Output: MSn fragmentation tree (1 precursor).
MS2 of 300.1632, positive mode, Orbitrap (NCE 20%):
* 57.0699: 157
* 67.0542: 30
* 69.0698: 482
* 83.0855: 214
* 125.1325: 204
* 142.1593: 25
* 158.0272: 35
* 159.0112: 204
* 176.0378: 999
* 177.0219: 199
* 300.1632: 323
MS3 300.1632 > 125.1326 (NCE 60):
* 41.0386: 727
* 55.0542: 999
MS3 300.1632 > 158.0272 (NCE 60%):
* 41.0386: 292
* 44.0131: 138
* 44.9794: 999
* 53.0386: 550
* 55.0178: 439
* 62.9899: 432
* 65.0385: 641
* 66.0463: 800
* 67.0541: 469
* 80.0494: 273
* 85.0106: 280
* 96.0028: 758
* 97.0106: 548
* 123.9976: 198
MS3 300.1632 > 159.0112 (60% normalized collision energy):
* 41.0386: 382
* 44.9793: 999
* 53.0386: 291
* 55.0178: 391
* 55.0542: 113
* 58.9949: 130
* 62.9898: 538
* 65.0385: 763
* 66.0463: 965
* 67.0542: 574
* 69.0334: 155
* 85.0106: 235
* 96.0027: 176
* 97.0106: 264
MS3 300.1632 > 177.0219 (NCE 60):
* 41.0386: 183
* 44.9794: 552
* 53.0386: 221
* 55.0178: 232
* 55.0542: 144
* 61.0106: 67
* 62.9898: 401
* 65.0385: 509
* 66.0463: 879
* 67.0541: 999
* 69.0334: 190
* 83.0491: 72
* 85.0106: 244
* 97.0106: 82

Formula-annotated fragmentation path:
C15H26NO3S+ -(C6H9NO3S)-> C9H17+
C15H26NO3S+ -(C9H18O)-> C6H8NO2S+
C15H26NO3S+ -(C9H19N)-> C6H7O3S+
adduct: [M+H]+
formula: C15H25NO3S
smiles: CCC(NC(=O)CC1C=CS(=O)(=O)C1)C1CCCCC1
